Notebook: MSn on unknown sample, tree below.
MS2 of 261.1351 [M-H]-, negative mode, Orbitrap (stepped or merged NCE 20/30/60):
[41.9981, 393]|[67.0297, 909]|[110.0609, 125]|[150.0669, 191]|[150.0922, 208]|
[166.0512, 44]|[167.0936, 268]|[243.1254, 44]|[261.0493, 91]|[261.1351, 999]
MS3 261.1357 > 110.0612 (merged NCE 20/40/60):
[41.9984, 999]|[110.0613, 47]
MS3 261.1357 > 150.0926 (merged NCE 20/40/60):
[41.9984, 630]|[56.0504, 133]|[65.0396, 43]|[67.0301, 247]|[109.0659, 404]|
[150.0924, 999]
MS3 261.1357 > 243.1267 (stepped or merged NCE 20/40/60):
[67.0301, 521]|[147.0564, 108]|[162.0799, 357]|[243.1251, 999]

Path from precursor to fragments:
C13H17N4O2- -(C7H9N3O)-> C6H8NO-
C13H17N4O2- -(C4H5N3O)-> C9H12NO-
C13H17N4O2- -(H2O)-> C13H15N4O-
Best-fit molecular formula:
C13H18N4O2
Record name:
2-[(cyclopent-3-en-1-yl)formamido]-2-methyl-3-(1H-pyrazol-1-yl)propanamide
Structure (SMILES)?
CC(Cn1cccn1)(NC(=O)C1CC=CC1)C(N)=O
